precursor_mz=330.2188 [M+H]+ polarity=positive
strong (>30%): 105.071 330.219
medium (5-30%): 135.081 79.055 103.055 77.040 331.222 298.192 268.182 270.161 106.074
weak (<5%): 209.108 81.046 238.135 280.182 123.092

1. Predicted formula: C19H27N3O2
2. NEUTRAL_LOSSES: CH4O (methanol) to 298.192
3. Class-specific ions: 77.040 = phenyl
4. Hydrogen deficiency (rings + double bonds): 8
5. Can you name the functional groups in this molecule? methoxy; secondary amine; benzene ring; pyrazole
6. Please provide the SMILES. COCc1cccc(CNC2CCOC2c2ccnn2C(C)C)c1
7. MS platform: Bruker timsTOF Pro 2
8. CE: stepped 20/40/60 eV
9. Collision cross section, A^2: 185.5
